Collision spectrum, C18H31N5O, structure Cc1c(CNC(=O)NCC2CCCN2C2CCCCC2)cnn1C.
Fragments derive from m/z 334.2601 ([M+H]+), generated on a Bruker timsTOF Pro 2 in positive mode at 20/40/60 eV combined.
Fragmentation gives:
84.082 7 C5H10N+
97.077 2 C5H9N2+
109.077 70 C6H9N2+
127.087 7 C6H11N2O+
166.160 14 C11H20N+
183.186 15 C11H23N2+
209.166 15 C12H21N2O+
334.261 100 C18H32N5O+
